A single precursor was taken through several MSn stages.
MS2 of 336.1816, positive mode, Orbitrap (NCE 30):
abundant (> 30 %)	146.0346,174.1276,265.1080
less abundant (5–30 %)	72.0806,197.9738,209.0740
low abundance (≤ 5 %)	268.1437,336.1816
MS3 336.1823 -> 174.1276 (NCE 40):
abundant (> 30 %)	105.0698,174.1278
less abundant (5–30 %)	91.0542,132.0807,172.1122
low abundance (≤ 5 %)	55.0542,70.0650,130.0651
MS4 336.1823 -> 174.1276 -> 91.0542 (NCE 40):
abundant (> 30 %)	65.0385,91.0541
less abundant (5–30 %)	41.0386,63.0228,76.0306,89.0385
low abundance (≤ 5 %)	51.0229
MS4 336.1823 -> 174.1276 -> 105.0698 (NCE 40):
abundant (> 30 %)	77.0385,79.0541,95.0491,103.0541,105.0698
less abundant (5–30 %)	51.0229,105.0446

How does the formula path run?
C19H22N5O+ -(C7H6N4O)-> C12H16N+ -(C5H9N)-> C7H7+
C19H22N5O+ -(C7H6N4O)-> C12H16N+ -(C4H7N)-> C8H9+
Which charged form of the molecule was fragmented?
[M+H]+
Molecular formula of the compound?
C19H21N5O
Write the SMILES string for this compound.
c1ccccc1C(CN1CCCC1)NC(=O)c1cnn2ccncc12
